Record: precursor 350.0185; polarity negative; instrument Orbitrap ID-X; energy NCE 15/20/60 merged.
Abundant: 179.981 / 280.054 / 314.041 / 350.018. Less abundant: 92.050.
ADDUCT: [M+Cl]-
FORMULA: C15H13N3OS2
GROUPS: amide; thioether; benzene ring
SMILES: O=C(CSCc1ccc2nsnc2c1)Nc1ccccc1
